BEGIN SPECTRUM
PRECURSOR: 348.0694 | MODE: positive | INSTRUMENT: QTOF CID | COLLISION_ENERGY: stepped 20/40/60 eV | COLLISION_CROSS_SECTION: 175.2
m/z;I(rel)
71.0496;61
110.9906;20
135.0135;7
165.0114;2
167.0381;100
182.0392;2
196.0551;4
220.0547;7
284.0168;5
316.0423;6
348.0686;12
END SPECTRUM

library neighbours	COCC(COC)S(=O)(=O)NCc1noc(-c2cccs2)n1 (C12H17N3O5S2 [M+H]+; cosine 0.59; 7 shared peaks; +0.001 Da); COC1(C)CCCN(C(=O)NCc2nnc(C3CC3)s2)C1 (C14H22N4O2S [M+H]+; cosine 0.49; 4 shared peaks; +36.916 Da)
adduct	[M+H]+
candidate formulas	C12H17N3O5S2 (+3.3 ppm), C12H17F4NO2S2 (-4.5 ppm), C14H18ClNO5S (+7.8 ppm); 102 CHNOPSFCl formulas within 10 ppm
formula	C12H17N3O5S2
fragments	316.0423 C11H14N3O4S2+; 284.0168 C10H10N3O3S2+; 167.0381 C5H11O4S+; 71.0496 C4H7O+
smiles	COCC(CS(=O)(=O)NCc1noc(-c2cccs2)n1)OC
name	2,3-dimethoxy-N-{[5-(thiophen-2-yl)-1,2,4-oxadiazol-3-yl]methyl}propane-1-sulfonamide
